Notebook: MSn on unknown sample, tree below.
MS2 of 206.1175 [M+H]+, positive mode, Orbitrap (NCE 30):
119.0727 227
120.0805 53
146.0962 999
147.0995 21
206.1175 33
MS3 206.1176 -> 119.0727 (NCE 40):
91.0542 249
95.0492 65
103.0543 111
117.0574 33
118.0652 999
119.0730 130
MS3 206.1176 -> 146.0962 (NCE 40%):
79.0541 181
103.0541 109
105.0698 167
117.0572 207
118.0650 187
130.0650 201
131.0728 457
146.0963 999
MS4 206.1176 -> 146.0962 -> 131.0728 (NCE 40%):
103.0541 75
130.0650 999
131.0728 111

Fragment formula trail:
C12H16NO2+ -(C4H7O2)-> C8H9N+
C12H16NO2+ -(C2H4O2)-> C10H12N+ -(CH3)-> C9H9N+
{"formula": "C12H15NO2", "smiles": "CC(CC(=O)O)N1CCc2ccccc21"}
